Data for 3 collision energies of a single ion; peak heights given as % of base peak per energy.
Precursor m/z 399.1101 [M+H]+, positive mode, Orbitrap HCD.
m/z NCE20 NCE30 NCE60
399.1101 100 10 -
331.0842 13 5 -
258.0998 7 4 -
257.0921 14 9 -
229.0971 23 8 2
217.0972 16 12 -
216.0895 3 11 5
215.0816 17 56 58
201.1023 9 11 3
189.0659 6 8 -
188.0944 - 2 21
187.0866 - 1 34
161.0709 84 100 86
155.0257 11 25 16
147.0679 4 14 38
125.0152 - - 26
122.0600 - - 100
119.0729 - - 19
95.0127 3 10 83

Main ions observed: 331.0842 C17H16ClN2O3+; 257.0921 C14H13N2O3+; 229.0971 C13H13N2O2+; 217.0972 C12H13N2O2+; 216.0895 C12H12N2O2+; 215.0816 C12H11N2O2+; 201.1023 C12H13N2O+; 188.0944 C11H12N2O+
Determine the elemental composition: C21H19ClN2O4
Structure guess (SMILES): Cc1ccc(NC(=O)c2ccco2)cc1NC(=O)COc1ccc(Cl)cc1C
Annotated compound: N-(3-{[(4-chloro-2-methylphenoxy)acetyl]amino}-4-methylphenyl)-2-furamide
